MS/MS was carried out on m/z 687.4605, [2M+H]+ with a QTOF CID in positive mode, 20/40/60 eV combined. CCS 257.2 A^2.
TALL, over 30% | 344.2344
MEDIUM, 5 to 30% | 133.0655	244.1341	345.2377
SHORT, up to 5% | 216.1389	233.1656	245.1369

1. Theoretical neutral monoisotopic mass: 343.2260
2. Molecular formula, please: C20H29N3O2
3. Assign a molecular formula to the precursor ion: C40H59N6O4+
4. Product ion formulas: 344.2344 C20H30N3O2+; 244.1341 C15H18NO2+; 133.0655 C9H9O+
5. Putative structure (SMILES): Cc1cc(C)cc(C(=O)N2CCCC(C(=O)N3CCCC(N)C3)C2)c1
6. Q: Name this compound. (3R)-1-[1-(3,5-dimethylbenzoyl)piperidine-3-carbonyl]piperidin-3-amine
